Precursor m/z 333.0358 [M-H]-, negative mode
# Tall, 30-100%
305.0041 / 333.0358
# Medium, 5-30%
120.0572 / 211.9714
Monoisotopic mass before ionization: 334.0429
Formula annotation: C14H15BrN4O
Propose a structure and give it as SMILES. Cc1ccc(C(=O)NC2(c3nnc[nH]3)CCC2)cc1Br
Instrument: Bruker timsTOF Pro 2
Energy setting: 20 eV
Collision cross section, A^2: 174.0
